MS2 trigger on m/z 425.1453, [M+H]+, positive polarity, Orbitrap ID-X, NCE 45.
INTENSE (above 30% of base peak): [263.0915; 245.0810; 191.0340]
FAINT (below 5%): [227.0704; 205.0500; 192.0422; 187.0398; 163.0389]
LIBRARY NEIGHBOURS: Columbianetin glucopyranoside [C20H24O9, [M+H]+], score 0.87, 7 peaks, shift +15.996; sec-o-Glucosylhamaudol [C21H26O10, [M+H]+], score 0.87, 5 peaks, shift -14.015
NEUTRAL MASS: 424.1369
FORMULA: C20H24O10
NEUTRAL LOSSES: C6H10O5 (an anhydrohexose) to 263.0915; C6H12O6 (a hexose) to 245.0810
CLASS: Phenylpropanoids and polyketides > Coumarins and derivatives > Coumarin glycosides
NP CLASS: Shikimates and Phenylpropanoids > Coumarins
SMILES: CC(C)(O)C1Cc2cc3ccc(=O)oc3c(OC3OC(CO)C(O)C(O)C3O)c2O1
NAME: Rutarin
MAIN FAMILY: Rutaceae
